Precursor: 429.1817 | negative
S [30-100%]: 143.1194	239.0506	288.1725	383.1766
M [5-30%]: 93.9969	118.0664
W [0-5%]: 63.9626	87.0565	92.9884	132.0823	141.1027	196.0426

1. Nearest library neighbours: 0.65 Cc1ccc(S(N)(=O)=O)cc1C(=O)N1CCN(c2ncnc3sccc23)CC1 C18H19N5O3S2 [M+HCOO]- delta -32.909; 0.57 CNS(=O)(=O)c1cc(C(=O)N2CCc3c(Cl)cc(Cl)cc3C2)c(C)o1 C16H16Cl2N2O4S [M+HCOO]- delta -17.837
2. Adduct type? [M+HCOO]-
3. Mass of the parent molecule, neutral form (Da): 384.1831
4. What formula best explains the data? C17H28N4O4S
5. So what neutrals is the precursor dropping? CH2O2 (formic acid from the adduct) to 383.1766
6. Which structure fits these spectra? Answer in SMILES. CNS(=O)(=O)Cc1ccc(CNC(=O)N(C)CC(=O)NC(C)(C)C)cc1
7. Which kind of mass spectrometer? Bruker timsTOF Pro 2
8. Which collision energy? stepped 20/40/60 eV
9. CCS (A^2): 195.0
